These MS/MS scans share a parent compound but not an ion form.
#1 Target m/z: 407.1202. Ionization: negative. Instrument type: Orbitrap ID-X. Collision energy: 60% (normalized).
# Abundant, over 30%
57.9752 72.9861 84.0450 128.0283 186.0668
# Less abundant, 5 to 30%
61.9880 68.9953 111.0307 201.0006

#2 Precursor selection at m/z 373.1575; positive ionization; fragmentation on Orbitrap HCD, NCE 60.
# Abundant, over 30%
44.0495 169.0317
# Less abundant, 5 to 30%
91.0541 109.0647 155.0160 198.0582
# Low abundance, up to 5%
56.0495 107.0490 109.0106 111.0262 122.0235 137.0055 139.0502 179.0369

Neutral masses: 372.1508 from 407.1202 as [M+Cl]-, 372.1502 from 373.1575 as [M+H]+.
Q: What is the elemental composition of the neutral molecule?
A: C20H24N2O3S
Q: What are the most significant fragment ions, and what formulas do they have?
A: from the [M+H]+ precursor, 198.0582 C9H12NO2S+, 169.0317 C8H9O2S+, 155.0160 C7H7O2S+, 91.0541 C7H7+, 44.0495 C2H6N+
Q: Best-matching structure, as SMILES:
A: S1(=O)(=O)CCN(C(=O)NC(C)CCc2ccccc2)Cc2ccccc21
